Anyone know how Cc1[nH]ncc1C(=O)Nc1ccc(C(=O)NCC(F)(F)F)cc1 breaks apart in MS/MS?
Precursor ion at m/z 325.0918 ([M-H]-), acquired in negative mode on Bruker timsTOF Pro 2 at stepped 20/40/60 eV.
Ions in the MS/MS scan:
81.0465/0.12; 92.0510/0.18; 129.0457/0.09; 177.0471/0.09; 197.0534/0.10; 217.0598/0.41; 243.0393/0.18; 325.0928/1.00
Collision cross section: 179.4
